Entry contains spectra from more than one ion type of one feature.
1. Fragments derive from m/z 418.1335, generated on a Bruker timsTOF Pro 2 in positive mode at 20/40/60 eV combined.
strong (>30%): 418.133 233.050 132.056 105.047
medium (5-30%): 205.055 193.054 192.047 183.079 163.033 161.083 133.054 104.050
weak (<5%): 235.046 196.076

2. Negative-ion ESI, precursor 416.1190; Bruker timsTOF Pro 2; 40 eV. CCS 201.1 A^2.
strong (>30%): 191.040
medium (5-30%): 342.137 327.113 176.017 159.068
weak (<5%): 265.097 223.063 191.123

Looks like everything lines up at 417.1262 from 418.1335 as [M+H]+, 417.1263 from 416.1190 as [M-H]- neutral.
Question: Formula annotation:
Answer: C22H19N5O2S
Question: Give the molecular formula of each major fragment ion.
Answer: from the [M+H]+ precursor, 233.050 C10H9N4OS+, 205.055 C9H9N4S+, 193.054 C8H9N4S+, 161.083 C8H9N4+, 104.050 C7H6N+
Question: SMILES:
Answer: Cn1c(SCC(=O)Nc2ccc(Oc3ccccc3)cc2)nnc1-c1ccncc1
Question: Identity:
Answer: 2-{[4-methyl-5-(pyridin-4-yl)-4H-1,2,4-triazol-3-yl]sulfanyl}-N-(4-phenoxyphenyl)acetamide
